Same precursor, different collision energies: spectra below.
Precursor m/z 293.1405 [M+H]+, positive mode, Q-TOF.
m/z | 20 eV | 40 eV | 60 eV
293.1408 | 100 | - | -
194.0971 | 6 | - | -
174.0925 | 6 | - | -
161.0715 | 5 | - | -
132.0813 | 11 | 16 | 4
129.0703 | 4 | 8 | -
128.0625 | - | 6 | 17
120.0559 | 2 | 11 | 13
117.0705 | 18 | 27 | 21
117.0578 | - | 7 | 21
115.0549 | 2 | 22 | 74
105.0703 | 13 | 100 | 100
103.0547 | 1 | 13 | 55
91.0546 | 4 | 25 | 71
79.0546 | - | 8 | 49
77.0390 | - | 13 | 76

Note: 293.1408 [C17H17N4O+] is the top peak at low CE, replaced by 105.0703 [C8H9+] once the energy is high.
What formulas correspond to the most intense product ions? 132.0813 C9H10N+, 120.0559 C6H6N3+, 117.0705 C9H9+, 117.0578 C8H7N+, 115.0549 C9H7+, 105.0703 C8H9+, 103.0547 C8H7+, 91.0546 C7H7+
What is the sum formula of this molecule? C17H16N4O
Structure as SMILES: O=C(Cn1nnc2ccccc21)NC1CC1c1ccccc1
Molecule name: 2-(1H-1,2,3-benzotriazol-1-yl)-N-(2-phenylcyclopropyl)acetamide
